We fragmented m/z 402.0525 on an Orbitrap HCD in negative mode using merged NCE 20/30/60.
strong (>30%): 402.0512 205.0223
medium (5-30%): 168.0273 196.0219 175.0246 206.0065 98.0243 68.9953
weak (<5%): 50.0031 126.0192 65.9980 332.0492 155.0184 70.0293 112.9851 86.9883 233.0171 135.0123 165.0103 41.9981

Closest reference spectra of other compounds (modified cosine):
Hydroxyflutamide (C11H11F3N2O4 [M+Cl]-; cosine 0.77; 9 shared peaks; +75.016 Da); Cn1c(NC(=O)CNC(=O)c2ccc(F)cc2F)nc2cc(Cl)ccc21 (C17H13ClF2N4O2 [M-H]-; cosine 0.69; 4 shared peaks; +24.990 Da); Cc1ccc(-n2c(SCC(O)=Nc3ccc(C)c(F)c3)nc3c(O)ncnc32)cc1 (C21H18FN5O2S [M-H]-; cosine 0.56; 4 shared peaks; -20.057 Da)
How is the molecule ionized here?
[M-H]-
Candidate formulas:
C18H23Cl2NOS2 (-0.1 ppm), C13H11F6N3O5 (-1.3 ppm), C10H12F3N5O9 (+2.6 ppm), C18H18N3O2PS2 (+4.9 ppm), C22H6FN7O (-5.0 ppm); 113 CHNOPSFCl formulas within 5 ppm
Composition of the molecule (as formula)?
C13H11F6N3O5
Which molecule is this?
Topilutamide
Predicted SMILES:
CC(O)(CNC(=O)C(F)(F)F)C(=O)Nc1ccc([N+](=O)[O-])c(C(F)(F)F)c1
